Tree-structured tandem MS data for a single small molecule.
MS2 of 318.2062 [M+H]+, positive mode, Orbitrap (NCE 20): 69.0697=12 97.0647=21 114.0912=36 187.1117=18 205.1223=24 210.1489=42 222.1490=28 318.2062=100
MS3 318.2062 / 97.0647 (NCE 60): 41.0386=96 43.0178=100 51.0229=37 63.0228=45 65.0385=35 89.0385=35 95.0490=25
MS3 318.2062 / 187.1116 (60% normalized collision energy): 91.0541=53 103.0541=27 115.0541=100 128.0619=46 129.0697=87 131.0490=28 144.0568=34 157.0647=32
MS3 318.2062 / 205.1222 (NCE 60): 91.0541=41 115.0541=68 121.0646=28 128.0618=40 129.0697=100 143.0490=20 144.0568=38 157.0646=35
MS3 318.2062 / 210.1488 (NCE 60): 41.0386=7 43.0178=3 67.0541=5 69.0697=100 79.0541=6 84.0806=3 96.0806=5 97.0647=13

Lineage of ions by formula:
C19H28NO3+, minus C13H19NO2 gives C6H9O+
C19H28NO3+, minus C6H13NO2 gives C13H15O+
C19H28NO3+, minus C6H11NO gives C13H17O2+
C19H28NO3+, minus C7H8O gives C12H20NO2+
Q: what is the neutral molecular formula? C19H27NO3. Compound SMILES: COc1ccccc1C1(CNC(=O)C2CCCC2)CCOCC1.
